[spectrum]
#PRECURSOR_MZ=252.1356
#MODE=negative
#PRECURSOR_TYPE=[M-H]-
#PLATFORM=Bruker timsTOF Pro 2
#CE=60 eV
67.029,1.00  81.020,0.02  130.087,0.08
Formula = C12H19N3O3
Fragments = 130.087 C6H12NO2-, 67.029 C3H3N2-
Smiles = CCC(C)C(NC(=O)CCn1ccnc1)C(=O)O
